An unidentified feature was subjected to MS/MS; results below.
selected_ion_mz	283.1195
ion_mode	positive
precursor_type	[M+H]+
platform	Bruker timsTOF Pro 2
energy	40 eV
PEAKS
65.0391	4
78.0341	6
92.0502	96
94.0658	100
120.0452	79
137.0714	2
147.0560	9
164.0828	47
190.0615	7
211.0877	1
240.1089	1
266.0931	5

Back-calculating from [M+H]+, 283.1195 - 1.0073 yields a neutral mass of 282.1122 Da.
Accurate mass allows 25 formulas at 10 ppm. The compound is C15H14N4O2 (+1.9 ppm, 11 rings plus double bonds).
Fragments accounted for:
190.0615 C9H8N3O2+, loss of C6H7N
164.0828 C8H10N3O+, loss of C7H5NO
147.0560 C8H7N2O+, loss of C7H8N2O
120.0452 C7H6NO+, loss of C8H9N3O
94.0658 C6H8N+, loss of C9H7N3O2
92.0502 C6H6N+, loss of C9H9N3O2
78.0341 C5H4N+, loss of C10H11N3O2
For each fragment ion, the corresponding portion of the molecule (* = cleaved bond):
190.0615 *C(=O)Nc1ncnc2oc(C)c(C)c12
164.0828 *Nc1ncnc2oc(C)c(C)c12
147.0560 *c1ncnc2oc(C)c(C)c12
120.0452 *C(=O)c1cccnc1C
Everything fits Cc1ncccc1C(=O)Nc1ncnc2oc(C)c(C)c12, a C15H14N4O2 molecule.
